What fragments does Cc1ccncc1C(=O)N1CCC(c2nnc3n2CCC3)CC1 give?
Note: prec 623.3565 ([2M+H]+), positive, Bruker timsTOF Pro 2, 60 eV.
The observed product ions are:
92.0504 | 25 C6H6N+; 110.0732 | 47 C5H8N3+; 120.0452 | 337 C7H6NO+; 191.1302 | 56 C10H15N4+; 193.1451 | 221 C10H17N4+; 312.1825 | 1000 C17H22N5O+
Collision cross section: 240.0
